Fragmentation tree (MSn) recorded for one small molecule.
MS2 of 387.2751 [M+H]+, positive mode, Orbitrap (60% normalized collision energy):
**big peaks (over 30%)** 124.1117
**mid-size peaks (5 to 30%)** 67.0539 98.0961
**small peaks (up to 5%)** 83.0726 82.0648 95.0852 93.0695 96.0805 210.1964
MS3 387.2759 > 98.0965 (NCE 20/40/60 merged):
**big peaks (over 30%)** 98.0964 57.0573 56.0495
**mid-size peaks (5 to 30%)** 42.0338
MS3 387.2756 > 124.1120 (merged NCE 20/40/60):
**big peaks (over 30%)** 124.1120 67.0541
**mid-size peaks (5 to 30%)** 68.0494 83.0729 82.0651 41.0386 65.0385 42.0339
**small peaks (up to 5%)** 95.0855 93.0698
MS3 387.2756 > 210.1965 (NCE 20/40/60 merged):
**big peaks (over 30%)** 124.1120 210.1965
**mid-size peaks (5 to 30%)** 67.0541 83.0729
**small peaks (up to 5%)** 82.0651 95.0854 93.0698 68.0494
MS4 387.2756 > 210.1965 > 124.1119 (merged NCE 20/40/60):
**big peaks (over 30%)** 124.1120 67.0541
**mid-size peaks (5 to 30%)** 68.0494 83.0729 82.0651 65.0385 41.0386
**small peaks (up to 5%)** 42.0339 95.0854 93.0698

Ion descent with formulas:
C22H35N4O2+ -(C16H23N3O2)-> C6H12N+
C22H35N4O2+ -(C14H21N3O2)-> C8H14N+
C22H35N4O2+ -(C10H11NO2)-> C12H24N3+ -(C4H10N2)-> C8H14N+
FORMULA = C22H34N4O2
SMILES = O(C)c1cccc(CCNC(=O)N2CCN(C3CC4CCC(C3)N4C)CC2)c1
